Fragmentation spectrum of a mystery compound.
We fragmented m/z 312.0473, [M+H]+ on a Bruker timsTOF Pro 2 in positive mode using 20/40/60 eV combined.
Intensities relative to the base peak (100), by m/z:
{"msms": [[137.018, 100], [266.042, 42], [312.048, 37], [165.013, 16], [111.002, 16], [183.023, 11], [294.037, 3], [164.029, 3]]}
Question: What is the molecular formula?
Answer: C12H13N3O3S2
Question: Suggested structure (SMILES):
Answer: O=C(Cc1cn2ccsc2n1)NC1(C(=O)O)CCSC1
